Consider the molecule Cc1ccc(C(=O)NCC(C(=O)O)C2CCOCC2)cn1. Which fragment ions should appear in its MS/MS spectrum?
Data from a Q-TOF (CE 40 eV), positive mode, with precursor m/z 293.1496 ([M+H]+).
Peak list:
92.050 <21>, 93.058 <14>, 95.050 <6>, 120.045 <52>, 121.077 <8>, 122.061 <7>, 131.061 <4>, 137.072 <3>, 138.056 <3>, 149.072 <100>, 151.063 <4>
CCS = 174.8
